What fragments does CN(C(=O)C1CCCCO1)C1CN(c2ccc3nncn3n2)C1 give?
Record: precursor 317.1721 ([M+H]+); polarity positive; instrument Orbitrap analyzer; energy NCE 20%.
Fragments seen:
85.0647:6[C5H9O+] 148.0619:14[C6H6N5+] 174.0777:9[C8H8N5+] 176.0933:3[C8H10N5+] 197.1287:3[C10H17N2O2+] 317.1725:100[C15H21N6O2+]
